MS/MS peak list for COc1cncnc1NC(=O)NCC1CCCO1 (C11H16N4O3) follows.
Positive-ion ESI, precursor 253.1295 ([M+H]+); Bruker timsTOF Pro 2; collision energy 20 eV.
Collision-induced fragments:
85.0657:7, 102.0921:31, 111.0433:4,
126.0669:100, 152.0461:29, 169.0726:2,
253.1304:13
